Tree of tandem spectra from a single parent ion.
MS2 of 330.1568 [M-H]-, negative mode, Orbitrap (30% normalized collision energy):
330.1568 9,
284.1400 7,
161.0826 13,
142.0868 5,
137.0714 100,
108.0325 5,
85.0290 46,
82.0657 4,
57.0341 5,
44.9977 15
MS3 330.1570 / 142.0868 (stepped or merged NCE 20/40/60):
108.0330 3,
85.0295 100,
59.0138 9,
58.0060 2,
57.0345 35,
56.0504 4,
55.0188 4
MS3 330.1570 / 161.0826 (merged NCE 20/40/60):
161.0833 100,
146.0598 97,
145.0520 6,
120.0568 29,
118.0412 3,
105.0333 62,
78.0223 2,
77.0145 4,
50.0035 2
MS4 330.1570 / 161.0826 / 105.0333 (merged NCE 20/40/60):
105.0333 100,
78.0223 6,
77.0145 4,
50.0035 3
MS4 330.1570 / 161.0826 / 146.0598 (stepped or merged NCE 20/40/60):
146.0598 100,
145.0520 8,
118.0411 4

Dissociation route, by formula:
C16H20N5O3-, minus C9H8N4O gives C7H12NO2-
C16H20N5O3-, minus C8H11NO3 gives C8H9N4-, minus CH3 gives C7H6N4-
Formula: C16H21N5O3
Smiles: Cc1nn(C)c2ncc(NC(=O)N3CCOC4(CCOC4)C3)cc12
